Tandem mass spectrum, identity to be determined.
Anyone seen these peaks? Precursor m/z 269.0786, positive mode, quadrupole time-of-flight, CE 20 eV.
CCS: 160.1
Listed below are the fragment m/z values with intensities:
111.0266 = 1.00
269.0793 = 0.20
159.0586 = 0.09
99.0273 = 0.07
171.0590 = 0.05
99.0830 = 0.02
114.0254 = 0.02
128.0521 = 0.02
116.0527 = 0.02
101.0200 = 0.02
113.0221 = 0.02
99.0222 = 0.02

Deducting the [M+H-H2O]+ adduct from the precursor gives 269.0786 + 17.0033 = 286.0819 Da.
Formula: C12H18N2O2S2, +3.2 ppm, RDBE 5 (one of 43 candidates at 10 ppm).
Which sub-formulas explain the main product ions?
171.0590 C7H11N2OS+, loss of C5H6S
159.0586 C6H11N2OS+, loss of C6H6S
111.0266 C6H7S+, loss of C6H10N2OS
99.0273 C5H7S+, loss of C7H10N2OS
For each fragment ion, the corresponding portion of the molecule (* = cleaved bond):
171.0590 *NC(=O)NCc1sccc1C
159.0586 *NC(=O)NCC1(*)CCSC1
111.0266 *Cc1sccc1C
99.0273 *c1sccc1C
Verdict: Cc1ccsc1CNC(=O)NCC1(O)CCSC1 (formula C12H18N2O2S2).
